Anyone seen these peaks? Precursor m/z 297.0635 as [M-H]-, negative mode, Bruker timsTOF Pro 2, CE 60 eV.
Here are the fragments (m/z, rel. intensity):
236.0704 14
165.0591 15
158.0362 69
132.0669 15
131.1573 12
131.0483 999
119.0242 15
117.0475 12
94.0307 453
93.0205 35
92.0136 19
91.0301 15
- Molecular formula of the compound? C14H10N4O4
- Proposed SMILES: O=C(Nc1ccc(-c2noc(=O)[nH]2)cc1)c1ccc(O)nc1
